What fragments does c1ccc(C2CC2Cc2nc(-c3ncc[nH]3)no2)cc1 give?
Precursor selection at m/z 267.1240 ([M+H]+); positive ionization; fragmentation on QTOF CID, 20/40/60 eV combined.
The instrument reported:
82.041:3%; 91.055:86% C7H7+; 94.040:6%; 103.055:4% C8H7+; 109.051:54% C4H5N4+; 110.036:4%; 115.055:22% C9H7+; 116.062:19% C9H8+; 117.070:9% C9H9+; 128.063:7%;
129.070:12% C10H9+; 131.086:44% C10H11+; 141.071:3%; 144.058:3%; 159.081:5%; 267.125:100% C15H15N4O+
